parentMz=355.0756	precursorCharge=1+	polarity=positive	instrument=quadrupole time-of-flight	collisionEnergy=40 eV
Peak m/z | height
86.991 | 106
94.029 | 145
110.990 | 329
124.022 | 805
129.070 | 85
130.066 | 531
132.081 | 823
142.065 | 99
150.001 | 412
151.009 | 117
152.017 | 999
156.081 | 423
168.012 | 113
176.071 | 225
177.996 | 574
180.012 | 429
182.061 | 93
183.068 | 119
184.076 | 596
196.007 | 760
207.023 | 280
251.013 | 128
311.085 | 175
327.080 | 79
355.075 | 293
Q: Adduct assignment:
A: [M+H]+
Q: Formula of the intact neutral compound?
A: C18H14N2O4S
Q: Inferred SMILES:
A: O=C(O)C1Cc2ccccc2CN1C(=O)c1cnc(-c2ccco2)s1
